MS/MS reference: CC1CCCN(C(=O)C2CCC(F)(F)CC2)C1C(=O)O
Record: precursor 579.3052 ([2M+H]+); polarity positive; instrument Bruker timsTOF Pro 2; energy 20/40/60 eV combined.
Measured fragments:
98.097:14 99.060:6 119.066:4 144.102:42 272.146:5 290.156:100
Ion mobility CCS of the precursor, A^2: 230.6
